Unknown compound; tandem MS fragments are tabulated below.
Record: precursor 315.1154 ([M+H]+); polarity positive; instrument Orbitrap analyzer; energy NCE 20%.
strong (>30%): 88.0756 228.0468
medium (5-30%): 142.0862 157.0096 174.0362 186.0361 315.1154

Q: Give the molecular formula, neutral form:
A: C14H16F2N2O4
Q: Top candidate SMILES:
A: O=C(NCCC(=O)N1CCOCC1)c1c(F)ccc(O)c1F
